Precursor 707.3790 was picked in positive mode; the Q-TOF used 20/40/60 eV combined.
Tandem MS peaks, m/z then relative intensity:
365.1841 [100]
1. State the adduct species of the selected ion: [2M+Na]+
2. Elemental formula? C20H26N2O3
3. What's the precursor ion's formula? C40H52N4NaO6+
